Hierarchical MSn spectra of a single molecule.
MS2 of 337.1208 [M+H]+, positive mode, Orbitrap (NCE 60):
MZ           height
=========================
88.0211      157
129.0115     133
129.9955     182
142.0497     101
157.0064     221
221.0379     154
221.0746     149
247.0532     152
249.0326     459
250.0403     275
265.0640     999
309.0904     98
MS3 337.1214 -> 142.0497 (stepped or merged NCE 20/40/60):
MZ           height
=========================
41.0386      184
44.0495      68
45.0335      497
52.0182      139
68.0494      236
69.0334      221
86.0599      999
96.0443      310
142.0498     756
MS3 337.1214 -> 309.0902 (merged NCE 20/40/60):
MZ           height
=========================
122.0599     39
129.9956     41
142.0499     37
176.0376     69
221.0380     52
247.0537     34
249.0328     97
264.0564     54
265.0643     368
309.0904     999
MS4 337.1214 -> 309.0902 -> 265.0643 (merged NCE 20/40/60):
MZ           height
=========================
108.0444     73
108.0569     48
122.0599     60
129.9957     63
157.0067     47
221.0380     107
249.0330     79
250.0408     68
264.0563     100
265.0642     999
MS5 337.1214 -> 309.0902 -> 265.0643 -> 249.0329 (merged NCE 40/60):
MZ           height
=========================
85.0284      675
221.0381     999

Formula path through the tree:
C16H21N2O4S+ -(C2H4)-> C14H17N2O4S+ -(C2H4O)-> C12H13N2O3S+ -(CH4)-> C11H9N2O3S+
Determine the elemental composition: C16H20N2O4S
Elucidated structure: n1(CCO)c(C)c(C(=O)OCC)sc1=Nc1ccc(OC)cc1
